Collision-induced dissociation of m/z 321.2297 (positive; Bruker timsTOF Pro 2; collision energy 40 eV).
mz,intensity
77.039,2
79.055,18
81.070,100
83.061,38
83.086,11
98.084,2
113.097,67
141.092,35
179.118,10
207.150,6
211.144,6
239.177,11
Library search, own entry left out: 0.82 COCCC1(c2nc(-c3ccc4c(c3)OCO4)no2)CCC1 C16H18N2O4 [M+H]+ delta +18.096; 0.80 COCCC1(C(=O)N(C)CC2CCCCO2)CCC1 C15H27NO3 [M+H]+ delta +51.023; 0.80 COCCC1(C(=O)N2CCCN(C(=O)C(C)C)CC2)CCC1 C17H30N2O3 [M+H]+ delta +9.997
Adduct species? [M+H]+
Formula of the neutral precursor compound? C17H28N4O2
2D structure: COCCC1(C(=O)N2CCN(C)C(c3nccn3C)C2)CCC1
